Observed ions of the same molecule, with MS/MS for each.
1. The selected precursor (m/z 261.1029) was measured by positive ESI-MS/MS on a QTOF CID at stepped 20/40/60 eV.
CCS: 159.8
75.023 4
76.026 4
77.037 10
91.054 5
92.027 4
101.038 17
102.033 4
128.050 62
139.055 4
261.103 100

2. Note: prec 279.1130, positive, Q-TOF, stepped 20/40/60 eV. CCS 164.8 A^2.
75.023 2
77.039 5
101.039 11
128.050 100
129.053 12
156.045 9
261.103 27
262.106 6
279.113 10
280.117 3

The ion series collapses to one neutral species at 278.1062 from 261.1029 as [M+H-H2O]+, 278.1057 from 279.1130 as [M+H]+.
1. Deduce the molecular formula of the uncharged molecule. C17H14N2O2
2. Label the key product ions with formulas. from the [M+H]+ precursor, 261.103 C17H13N2O+; 156.045 C10H6NO+; 128.050 C9H6N+; 77.039 C6H5+
3. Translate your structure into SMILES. COc1ccc(NC(=O)c2nccc3ccccc23)cc1
